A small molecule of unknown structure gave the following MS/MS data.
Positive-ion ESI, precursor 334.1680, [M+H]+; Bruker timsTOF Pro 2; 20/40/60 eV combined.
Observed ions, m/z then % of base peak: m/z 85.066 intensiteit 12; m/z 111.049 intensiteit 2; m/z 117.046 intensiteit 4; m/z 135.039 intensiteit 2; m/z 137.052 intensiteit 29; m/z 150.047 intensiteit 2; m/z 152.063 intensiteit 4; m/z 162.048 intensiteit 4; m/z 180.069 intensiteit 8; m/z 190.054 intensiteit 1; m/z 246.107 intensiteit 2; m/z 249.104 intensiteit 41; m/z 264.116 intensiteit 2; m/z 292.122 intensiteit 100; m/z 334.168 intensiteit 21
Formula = C16H20FN5O2
Rdbe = 9
Groups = amide; benzene ring; aryl fluoride
Smiles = CC1CCC(C(=O)Nc2ccc(-c3nnnn3C(C)C)c(F)c2)O1
Name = N-{3-fluoro-4-[1-(propan-2-yl)-1H-1,2,3,4-tetrazol-5-yl]phenyl}-5-methyloxolane-2-carboxamide
